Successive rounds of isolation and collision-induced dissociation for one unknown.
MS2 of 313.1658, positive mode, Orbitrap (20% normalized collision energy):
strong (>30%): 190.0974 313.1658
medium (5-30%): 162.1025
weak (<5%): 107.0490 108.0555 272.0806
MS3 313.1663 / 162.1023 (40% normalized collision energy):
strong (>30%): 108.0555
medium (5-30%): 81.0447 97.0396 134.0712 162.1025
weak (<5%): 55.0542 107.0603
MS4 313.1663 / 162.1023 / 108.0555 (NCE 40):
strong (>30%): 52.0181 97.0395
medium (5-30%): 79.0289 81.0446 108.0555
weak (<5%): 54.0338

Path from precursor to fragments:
C17H21N4O2+, minus C8H9NO2 gives C9H12N3+, minus C4H6 gives C5H6N3+
Question: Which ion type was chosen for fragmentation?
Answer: [M+H]+
Question: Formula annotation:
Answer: C17H20N4O2
Question: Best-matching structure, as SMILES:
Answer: c1c(O)cccc1CNC(=O)C1CCN(c2cnccn2)CC1
